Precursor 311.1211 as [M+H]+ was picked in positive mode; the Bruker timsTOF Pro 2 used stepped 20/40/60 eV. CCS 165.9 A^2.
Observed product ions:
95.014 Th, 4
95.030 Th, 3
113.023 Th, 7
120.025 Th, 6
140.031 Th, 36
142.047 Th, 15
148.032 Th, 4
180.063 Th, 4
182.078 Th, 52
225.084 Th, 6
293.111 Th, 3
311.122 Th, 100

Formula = C15H16F2N2O3
Rdbe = 8
Groups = carboxylic acid, amide, aniline nitrogen, benzene ring, pyrrolidine, aryl fluoride
Smiles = O=C(O)C1(C(=O)NC2CCN(c3c(F)cccc3F)C2)CC1
Name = 1-{[1-(2,6-difluorophenyl)pyrrolidin-3-yl]carbamoyl}cyclopropane-1-carboxylic acid
